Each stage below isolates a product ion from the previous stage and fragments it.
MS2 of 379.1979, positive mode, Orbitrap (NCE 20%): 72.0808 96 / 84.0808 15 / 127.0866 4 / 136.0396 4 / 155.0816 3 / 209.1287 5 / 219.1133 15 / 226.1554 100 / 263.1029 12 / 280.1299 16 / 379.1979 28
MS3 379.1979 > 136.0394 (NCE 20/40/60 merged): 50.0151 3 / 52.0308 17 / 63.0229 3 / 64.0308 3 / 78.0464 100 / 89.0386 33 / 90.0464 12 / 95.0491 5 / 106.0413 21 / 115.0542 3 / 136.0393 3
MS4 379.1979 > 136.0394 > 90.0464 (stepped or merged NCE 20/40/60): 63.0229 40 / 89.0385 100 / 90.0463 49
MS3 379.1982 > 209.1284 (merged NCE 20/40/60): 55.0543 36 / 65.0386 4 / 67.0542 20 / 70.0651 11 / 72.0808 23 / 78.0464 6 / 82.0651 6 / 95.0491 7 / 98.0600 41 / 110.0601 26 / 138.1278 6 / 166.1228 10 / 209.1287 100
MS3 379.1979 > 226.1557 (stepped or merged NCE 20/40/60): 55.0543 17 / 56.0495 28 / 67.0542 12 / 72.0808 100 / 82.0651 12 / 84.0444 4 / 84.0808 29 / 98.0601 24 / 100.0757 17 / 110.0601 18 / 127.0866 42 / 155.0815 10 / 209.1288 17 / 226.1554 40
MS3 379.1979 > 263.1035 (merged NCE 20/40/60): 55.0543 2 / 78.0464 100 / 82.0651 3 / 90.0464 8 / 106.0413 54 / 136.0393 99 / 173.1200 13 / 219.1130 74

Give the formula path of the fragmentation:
C18H27N4O5+ -(C11H21N3O3)-> C7H6NO2+ -(NO2)-> C7H6+
C18H27N4O5+ -(C7H10N2O3)-> C11H17N2O2+
C18H27N4O5+ -(C7H7NO3)-> C11H20N3O2+
C18H27N4O5+ -(C5H12N2O)-> C13H15N2O4+
ADDUCT: [M+H]+
FORMULA: C18H26N4O5
CLASS: Amino acids, peptides, and analogues
SMILES: NC(CCCCNC(=O)OCc1ccc([N+](=O)[O-])cc1)C(=O)N1CCCC1
